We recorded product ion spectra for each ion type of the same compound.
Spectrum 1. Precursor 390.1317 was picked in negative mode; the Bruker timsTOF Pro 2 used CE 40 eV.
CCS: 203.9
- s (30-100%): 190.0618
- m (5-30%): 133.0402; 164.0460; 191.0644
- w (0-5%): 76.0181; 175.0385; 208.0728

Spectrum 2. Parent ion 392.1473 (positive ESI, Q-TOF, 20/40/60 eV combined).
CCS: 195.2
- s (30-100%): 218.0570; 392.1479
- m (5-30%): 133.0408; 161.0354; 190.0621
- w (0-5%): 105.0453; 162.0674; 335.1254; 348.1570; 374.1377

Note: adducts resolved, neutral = 391.1390 from 390.1317 as [M-H]-; 391.1400 from 392.1473 as [M+H]+.
{"formula": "C19H17N7O3", "fragments": "from the [M+H]+ precursor, 218.0570 C10H8N3O3+; 190.0621 C9H8N3O2+; 162.0674 C8H8N3O+; 161.0354 C8H5N2O2+", "smiles": "O=C(Nc1cccc(-c2ncn(C)n2)c1)c1cnc2c(c1)c(=O)n(C)c(=O)n2C"}
